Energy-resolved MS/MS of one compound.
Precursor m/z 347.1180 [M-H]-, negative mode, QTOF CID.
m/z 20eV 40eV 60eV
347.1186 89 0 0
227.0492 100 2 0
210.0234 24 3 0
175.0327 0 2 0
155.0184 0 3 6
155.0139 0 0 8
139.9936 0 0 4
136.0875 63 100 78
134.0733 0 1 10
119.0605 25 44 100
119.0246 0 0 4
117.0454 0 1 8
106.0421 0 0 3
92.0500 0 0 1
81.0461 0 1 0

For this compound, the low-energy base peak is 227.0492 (C9H11N2O3S-) and the high-energy base peak is 119.0605 (C7H7N2-).
Question: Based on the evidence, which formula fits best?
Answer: C16H20N4O3S
Question: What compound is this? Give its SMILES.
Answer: O=C(NCc1ccc(S(C)(=O)=O)cc1)NC1CCCc2cn[nH]c21
Question: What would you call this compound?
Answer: 1-[(4-methanesulfonylphenyl)methyl]-3-(4,5,6,7-tetrahydro-1H-indazol-7-yl)urea
